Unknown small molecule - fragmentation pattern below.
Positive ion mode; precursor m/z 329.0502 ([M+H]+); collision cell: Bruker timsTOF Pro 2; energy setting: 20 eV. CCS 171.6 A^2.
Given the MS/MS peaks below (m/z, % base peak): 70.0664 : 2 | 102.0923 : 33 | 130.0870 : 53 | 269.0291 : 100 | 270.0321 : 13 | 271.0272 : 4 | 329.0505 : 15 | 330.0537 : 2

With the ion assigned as [M+H]+, the free molecule has mass 329.0502 - 1.0073 = 328.0429.
Allowing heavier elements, C13H17BrN2O3 fits at +2.0 ppm (RDBE 6).
Annotated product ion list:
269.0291 C11H14BrN2O+, loss of C2H4O2
130.0870 C6H12NO2+, loss of C7H6BrNO
102.0923 C5H12NO+, loss of C8H6BrNO2
Structural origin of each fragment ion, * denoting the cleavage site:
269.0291 *C(CC)NCC(=O)Nc1ccc(Br)cc1
130.0870 *CNC(CC)C(=O)OC
Output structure CCC(NCC(=O)Nc1ccc(Br)cc1)C(=O)OC, formula C13H17BrN2O3.
